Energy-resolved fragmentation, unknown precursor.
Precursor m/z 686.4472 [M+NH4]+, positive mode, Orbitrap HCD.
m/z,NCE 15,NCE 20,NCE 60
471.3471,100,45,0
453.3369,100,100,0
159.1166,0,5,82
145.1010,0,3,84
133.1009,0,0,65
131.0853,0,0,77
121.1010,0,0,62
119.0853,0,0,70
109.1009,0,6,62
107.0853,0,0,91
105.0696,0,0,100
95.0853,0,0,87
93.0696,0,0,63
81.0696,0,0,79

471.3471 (C30H47O4+) rules the low-energy spectrum, and 105.0696 (C8H9+) rules the high-energy one.
FORMULA	C36H60O11
SMILES	CC(CCC(O)C(C)(C)O)C1CCC2(C)C3CCC4C(C)(C(=O)OC5OC(CO)C(O)C(O)C5O)C(O)CC(O)C45CC35CCC12C
